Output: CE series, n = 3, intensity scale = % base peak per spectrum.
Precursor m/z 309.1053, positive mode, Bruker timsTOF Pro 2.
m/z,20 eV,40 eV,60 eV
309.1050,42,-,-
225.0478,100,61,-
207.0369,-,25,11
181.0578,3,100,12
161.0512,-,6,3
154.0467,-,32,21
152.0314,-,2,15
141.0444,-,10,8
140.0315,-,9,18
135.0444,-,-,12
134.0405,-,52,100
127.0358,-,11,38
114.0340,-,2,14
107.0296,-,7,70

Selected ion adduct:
[M+H]+
Determine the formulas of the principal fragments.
225.0478 C10H7F2N2O2+, 207.0369 C10H5F2N2O+, 181.0578 C9H7F2N2+
What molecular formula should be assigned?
C15H14F2N2O3
Record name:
oxan-4-yl 3-(2,6-difluorophenyl)-1H-pyrazole-4-carboxylate
Please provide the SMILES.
Fc1cccc(F)c1-c1n[nH]cc1C(=O)OC1CCOCC1
